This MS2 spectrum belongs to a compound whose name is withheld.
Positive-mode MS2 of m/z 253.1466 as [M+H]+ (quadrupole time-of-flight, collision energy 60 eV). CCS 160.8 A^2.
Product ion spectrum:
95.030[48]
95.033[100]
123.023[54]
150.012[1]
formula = C12H17FN4O
groups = amide; guanidine; benzene ring; aryl fluoride
name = N-(2-{[amino(ethylamino)methylidene]amino}ethyl)-4-fluorobenzamide
smiles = CCNC(N)=NCCNC(=O)c1ccc(F)cc1
